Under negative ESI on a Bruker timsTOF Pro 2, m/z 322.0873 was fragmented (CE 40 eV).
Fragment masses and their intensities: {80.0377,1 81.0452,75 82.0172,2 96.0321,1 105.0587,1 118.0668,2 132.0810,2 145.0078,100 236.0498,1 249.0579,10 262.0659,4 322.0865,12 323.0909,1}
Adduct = [M-H]-
Formula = C14H17N3O4S
Smiles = Cn1cnc(S(=O)(=O)Nc2ccc(CCCC(=O)O)cc2)c1
Name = 4-[4-(1-methyl-1H-imidazole-4-sulfonamido)phenyl]butanoic acid
